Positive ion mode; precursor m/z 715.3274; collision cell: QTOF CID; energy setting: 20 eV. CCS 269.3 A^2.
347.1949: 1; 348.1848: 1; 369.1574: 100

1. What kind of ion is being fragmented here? [2M+Na]+
2. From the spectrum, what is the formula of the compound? C19H23FN2O3
